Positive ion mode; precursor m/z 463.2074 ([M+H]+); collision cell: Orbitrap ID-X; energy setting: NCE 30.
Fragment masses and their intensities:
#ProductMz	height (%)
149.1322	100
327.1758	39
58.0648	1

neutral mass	462.1989
formula	C24H31FN2O4S
smiles	O=C(NS(=O)(=O)N1CCC1)c1cc(C2CC2)c(OCC23CC4CC(CC(C4)C2)C3)cc1F
